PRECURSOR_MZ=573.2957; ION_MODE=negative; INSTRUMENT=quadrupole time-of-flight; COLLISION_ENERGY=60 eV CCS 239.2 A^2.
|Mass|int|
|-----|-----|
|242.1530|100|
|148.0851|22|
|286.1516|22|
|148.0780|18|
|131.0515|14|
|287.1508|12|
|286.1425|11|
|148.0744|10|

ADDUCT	[2M-H]-
FORMULA	C17H21NO3
FRAGMENTS	286.1425 C17H20NO3-, 242.1530 C16H20NO-, 148.0780 C9H10NO-, 131.0515 C9H7O-
SMILES	O=C(CCc1ccc(C(=O)O)cc1)NCC1CC=CCC1
